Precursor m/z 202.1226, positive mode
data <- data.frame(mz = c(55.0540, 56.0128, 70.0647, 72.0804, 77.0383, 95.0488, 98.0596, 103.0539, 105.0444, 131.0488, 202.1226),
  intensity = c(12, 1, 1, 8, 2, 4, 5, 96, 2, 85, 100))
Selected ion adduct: [M+H]+
What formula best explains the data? C13H15NO
Anyone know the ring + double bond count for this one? 7
Based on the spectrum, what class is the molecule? Phenylpropanoids and polyketides > Cinnamic acids and derivatives
Identify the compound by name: 1-Cinnamoylpyrrolidine
Suggested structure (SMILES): O=C(C=Cc1ccccc1)N1CCCC1
Characteristic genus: Piper
Which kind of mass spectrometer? Orbitrap ID-X
Which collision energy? merged NCE 20/45/60
